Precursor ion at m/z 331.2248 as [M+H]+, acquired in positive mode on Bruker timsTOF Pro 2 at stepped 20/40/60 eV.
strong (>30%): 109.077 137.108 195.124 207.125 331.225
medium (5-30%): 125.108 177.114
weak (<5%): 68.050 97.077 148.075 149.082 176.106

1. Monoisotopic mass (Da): 330.2168
2. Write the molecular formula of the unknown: C17H26N6O
3. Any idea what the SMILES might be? CCn1nc(C)c(CNc2cc(N3CCCC3CO)ncn2)c1C
